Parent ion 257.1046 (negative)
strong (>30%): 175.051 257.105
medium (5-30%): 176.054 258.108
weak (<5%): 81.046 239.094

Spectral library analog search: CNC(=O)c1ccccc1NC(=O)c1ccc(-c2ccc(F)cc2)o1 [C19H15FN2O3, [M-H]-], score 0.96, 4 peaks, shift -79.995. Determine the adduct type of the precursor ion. [M-H]-. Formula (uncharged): C13H14N4O2. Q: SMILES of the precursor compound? Cc1ccc(C(N)=O)cc1NC(=O)c1ccnn1C. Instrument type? Bruker timsTOF Pro 2. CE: 20 eV. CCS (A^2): 160.4.
